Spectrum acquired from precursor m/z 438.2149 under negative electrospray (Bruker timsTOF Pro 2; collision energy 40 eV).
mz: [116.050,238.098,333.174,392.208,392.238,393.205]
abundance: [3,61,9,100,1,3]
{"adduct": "[M+HCOO]-", "candidate_formulas": "C22H27N5O2 (+0.6 ppm), C19H31ClF3N3 (+2.1 ppm), C17H33FN3O4P (-6.5 ppm), C22H32FNO2S (+7.4 ppm); 45 CHNOPSFCl formulas within 10 ppm", "formula": "C22H27N5O2", "name": "2-(4-{[5-(2,3-dihydro-1H-indole-1-carbonyl)pyridin-2-yl]amino}piperidin-1-yl)-N-methylacetamide", "smiles": "c12ccccc1N(C(=O)c1ccc(NC3CCN(CC(=O)NC)CC3)nc1)CC2"}
